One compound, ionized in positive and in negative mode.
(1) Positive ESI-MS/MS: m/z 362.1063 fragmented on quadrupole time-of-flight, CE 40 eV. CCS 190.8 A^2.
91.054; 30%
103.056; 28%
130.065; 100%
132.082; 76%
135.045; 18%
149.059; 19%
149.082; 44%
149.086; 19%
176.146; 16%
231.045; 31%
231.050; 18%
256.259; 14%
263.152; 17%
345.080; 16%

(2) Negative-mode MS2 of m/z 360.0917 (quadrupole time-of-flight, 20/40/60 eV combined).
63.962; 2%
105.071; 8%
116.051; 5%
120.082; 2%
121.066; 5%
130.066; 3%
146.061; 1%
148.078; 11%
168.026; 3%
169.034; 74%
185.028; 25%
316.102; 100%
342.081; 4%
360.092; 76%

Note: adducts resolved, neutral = 361.0990 from 362.1063 as [M+H]+; 361.0990 from 360.0917 as [M-H]-.
Which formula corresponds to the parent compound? C18H19NO5S. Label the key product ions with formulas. from the [M+H]+ precursor, 149.059 C9H9O2+; 132.082 C9H10N+; 130.065 C9H8N+; 103.056 C8H7+; 91.054 C7H7+. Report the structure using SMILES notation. c1(C)c(C)cc(S(=O)(=O)N2CC(O)Cc3ccccc32)cc1C(=O)O.
